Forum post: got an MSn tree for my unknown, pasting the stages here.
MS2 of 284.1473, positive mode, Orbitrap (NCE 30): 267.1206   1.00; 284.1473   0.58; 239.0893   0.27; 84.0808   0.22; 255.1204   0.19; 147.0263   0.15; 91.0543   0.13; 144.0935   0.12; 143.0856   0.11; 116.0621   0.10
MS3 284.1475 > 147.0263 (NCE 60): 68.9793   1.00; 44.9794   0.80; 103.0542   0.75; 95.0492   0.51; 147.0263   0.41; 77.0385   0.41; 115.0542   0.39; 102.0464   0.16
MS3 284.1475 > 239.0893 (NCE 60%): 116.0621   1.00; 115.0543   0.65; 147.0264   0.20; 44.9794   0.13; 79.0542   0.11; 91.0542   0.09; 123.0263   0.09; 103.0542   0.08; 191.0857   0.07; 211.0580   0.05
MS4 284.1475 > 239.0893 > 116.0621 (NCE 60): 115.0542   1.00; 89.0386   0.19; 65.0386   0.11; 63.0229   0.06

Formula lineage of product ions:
C18H22NS+ -(C9H15N)-> C9H7S+
C18H22NS+ -(C2H7N)-> C16H15S+ -(C7H7S)-> C9H8+
adduct: [M+H]+
formula: C18H21NS
class: Piperidines / Phenylpiperidines
name: Tedatioxetine
smiles: Cc1ccc(Sc2ccccc2C2CCNCC2)cc1
